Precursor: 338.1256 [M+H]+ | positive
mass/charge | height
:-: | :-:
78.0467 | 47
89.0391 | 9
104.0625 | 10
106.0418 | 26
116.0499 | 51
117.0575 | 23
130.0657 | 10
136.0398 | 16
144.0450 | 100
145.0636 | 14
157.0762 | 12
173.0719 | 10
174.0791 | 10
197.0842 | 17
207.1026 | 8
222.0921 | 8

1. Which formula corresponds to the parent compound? C17H15N5O3
2. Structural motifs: amide, nitro, benzene ring
3. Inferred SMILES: n1(-c2cccc(C(=O)N(C)Cc3ccc([N+](=O)[O-])cc3)c2)ccnn1
4. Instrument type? Bruker timsTOF Pro 2
5. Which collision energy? 40 eV
6. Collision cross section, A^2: 173.4
